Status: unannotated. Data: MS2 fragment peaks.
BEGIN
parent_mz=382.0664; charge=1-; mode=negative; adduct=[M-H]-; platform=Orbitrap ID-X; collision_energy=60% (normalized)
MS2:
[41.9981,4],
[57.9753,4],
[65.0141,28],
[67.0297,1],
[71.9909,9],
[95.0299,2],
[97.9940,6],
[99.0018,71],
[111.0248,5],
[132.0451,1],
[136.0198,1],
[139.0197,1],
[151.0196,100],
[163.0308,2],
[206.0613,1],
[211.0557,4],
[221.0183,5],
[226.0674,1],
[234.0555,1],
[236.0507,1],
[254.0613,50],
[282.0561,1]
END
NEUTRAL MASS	383.0740
PRECURSOR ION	C19H13FN3O3S-
FRAGMENTS	151.0196 C8H4FO2-; 111.0248 C6H4FO-; 99.0018 C3H3N2S-; 97.9940 C3H2N2S-; 41.9981 CNO-
DIAGNOSTIC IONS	41.9981 = cyanate
FORMULA	C19H14FN3O3S
RDBE	14
CLASS	Organoheterocyclic compounds > Isoindoles and derivatives > Isoindolines
GROUPS	amide; lactam; phenol; benzene ring; thiazole; aryl fluoride
SMILES	O=C(Nc1nccs1)C(c1cc(F)ccc1O)N1Cc2ccccc2C1=O
